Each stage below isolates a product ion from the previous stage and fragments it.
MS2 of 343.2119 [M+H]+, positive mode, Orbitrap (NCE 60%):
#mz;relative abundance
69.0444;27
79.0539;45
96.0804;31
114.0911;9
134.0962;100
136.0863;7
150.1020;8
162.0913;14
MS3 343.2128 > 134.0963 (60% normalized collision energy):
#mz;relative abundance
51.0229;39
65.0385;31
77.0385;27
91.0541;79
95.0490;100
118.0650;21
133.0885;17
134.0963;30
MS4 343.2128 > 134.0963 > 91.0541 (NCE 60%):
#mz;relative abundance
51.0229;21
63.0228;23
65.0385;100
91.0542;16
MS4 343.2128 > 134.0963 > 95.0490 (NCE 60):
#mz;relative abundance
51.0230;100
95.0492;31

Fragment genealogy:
C19H27N4O2+ -(C10H15N3O2)-> C9H12N+ -(C2H5N)-> C7H7+
Formula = C19H26N4O2
Smiles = C1C(Cn2cccn2)CC(O)C1NC(=O)CCc1cc(C)nc(C)c1
